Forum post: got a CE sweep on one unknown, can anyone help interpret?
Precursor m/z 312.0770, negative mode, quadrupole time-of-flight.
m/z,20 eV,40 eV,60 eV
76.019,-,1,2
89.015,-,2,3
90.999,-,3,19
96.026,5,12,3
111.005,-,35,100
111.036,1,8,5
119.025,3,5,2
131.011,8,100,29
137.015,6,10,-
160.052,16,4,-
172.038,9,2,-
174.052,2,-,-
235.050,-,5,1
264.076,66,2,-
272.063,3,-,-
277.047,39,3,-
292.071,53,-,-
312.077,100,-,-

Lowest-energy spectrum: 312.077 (C14H10F4N3O-) on top. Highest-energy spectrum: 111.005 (C6HF2-) on top.
Precursor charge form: [M-H]-
Identify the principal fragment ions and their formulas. 292.071 C14H9F3N3O-; 277.047 C13H6F3N3O-; 160.052 C8H6N3O-; 131.011 C6H2F3-; 111.005 C6HF2-; 96.026 C5H3FN-; 90.999 C6F-
Q: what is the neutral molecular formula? C14H11F4N3O
Inferred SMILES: N(C(=O)N(C)Cc1cc(F)c(F)c(F)c1)c1ccncc1F
